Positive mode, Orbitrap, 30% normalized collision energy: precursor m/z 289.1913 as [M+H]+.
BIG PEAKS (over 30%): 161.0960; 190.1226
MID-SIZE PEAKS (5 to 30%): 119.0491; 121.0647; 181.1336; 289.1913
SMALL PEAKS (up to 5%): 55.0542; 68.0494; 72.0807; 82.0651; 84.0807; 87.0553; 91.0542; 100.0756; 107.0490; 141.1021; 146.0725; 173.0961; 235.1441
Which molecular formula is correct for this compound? C17H24N2O2. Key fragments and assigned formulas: 190.1226 C12H16NO+; 161.0960 C11H13O+; 121.0647 C8H9O+. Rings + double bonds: 7. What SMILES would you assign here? COc1ccccc1C1CCCN1CC(=O)NCC1CC1.
